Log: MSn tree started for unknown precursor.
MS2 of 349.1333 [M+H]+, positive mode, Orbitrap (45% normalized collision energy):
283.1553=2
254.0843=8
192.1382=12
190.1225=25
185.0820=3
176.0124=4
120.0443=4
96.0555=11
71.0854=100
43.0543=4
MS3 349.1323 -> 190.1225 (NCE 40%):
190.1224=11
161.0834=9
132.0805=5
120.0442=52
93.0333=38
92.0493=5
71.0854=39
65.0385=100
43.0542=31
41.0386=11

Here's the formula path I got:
C16H21N4O3S+ -(C4H5N3O2S)-> C12H16NO+
Question: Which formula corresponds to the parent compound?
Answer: C16H20N4O3S
Question: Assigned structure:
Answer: CCC(C)(C)C(=O)Nc1ccc(S(=O)(=O)Nc2ncccn2)cc1
Question: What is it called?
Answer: 2,2-dimethyl-N-[4-(pyrimidin-2-ylsulfamoyl)phenyl]butanamide
